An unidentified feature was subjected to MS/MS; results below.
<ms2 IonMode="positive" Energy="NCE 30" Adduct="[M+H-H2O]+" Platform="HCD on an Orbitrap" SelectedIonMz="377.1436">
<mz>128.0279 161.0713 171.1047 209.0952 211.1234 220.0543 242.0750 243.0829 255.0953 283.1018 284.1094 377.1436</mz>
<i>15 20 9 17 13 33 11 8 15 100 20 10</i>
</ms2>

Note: [M+H-H2O]+ assumed; M = 377.1436 + 17.0033 = 394.1469 Da.
Considering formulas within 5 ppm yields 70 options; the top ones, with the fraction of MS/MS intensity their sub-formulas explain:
C12H24FN8O2PS +1.1 ppm, 100%
C21H22N4O2S +1.4 ppm, 100%
C18H23FN4O3S -1.5 ppm, 100%
C20H24ClFN2O3 +2.4 ppm, 94%
C11H20F2N10O2S +2.4 ppm, 100%
Result: C21H22N4O2S (+1.4 ppm, RDBE 13). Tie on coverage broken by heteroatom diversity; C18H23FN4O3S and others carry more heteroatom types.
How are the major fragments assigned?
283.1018 C15H15N4S+, loss of C6H6O
242.0750 C13H12N3S+, loss of C8H9NO
220.0543 C10H10N3OS+, loss of C11H11N
128.0279 C4H6N3S+, loss of C17H15NO
Portions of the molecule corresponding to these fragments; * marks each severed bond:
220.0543 *CSc1nnc(COc2ccccc2)n1*
The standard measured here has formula C21H22N4O2S and structure Nn1c(COc2ccccc2)nnc1SCC(=O)c1ccc2c(c1)CCCC2.
